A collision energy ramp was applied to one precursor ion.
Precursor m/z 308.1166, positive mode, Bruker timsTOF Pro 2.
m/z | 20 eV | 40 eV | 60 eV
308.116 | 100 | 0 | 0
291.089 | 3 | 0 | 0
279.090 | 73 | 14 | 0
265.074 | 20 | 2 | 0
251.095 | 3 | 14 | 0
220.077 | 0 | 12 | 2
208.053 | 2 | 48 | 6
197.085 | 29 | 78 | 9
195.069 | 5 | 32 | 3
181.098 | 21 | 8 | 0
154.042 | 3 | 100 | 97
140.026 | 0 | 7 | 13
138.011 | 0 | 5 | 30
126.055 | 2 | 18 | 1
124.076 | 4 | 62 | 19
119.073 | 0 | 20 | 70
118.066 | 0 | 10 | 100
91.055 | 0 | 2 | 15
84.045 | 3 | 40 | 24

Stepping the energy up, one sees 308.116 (C15H19ClN3O2+) lose its lead to 118.066 (C8H8N+).
Precursor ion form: [M+H]+
Interpreted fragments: 279.090 C14H16ClN2O2+; 265.074 C13H14ClN2O2+; 251.095 C13H16ClN2O+; 208.053 C11H11ClNO+; 197.085 C10H14ClN2+; 195.069 C10H12ClN2+; 181.098 C9H13N2O2+; 154.042 C8H9ClN+
Suggest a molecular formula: C15H18ClN3O2
Compound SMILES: O=C1CC(C(=O)N2CCN(c3ccccc3Cl)CC2)CN1
Substance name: 4-[4-(2-chlorophenyl)piperazine-1-carbonyl]pyrrolidin-2-one
